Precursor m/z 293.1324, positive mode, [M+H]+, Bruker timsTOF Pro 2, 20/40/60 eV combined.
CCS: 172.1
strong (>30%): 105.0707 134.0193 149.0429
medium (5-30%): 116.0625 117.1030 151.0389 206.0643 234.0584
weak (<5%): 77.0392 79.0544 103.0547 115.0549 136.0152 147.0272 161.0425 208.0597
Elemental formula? C15H20N2O2S
Suggested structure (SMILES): C(=O)(NCC(=O)NC(C)C)C1Cc2ccc(C)cc2S1
Name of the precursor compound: 2-[(6-methyl-2,3-dihydro-1-benzothiophen-2-yl)formamido]-N-(propan-2-yl)acetamide
